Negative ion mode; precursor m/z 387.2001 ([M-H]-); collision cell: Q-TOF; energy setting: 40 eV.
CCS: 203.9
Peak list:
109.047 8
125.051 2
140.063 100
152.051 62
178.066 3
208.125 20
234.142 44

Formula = C21H26F2N4O
Groups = amide, benzene ring, piperidine, pyrimidine, aryl fluoride
Smiles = C1CC(C(C)NC(=O)c2ccc(F)c(C)c2)CCN1c1ncnc(CC)c1F
